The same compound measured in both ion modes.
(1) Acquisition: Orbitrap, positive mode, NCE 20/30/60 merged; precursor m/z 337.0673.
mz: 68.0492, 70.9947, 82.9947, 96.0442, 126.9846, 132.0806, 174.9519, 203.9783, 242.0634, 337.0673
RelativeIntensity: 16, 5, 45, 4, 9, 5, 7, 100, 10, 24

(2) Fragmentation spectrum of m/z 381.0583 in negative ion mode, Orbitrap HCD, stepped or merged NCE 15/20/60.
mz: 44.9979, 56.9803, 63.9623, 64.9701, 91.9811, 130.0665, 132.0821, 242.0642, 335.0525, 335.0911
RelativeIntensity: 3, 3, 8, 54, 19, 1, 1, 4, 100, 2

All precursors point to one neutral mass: 336.0600 from 337.0673 as [M+H]+; 336.0601 from 381.0583 as [M+HCOO]-.
Formula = C15H16N2O3S2
Fragments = from the [M+HCOO]- precursor, 335.0525 C15H15N2O3S2-, 242.0642 C14H12NOS-, 91.9811 CH2NO2S-, 64.9701 HO2S-, 63.9623 O2S-
Smiles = CNS(=O)(=O)c1csc(C(=O)N2CCc3cccc(C)c32)c1
